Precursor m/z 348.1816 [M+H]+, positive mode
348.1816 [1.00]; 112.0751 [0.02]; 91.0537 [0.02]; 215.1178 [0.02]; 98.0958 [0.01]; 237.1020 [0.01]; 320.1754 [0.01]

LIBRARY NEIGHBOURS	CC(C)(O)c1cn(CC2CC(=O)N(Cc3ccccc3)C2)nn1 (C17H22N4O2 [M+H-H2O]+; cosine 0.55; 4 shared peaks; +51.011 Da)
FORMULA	C20H21N5O
GROUPS	amide; benzene ring; pyridine; piperidine
SMILES	O=C(c1nnn(Cc2ccccc2)c1-c1ccncc1)N1CCCCC1
INSTRUMENT	Orbitrap ID-X
COLLISION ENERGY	NCE 20
